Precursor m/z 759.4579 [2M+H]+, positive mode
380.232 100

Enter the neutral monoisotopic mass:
379.2260
Assigned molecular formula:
C23H29N3O2
Assign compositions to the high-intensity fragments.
380.232 C23H30N3O2+
MS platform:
Bruker timsTOF Pro 2
Collision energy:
40 eV
CCS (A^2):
284.0
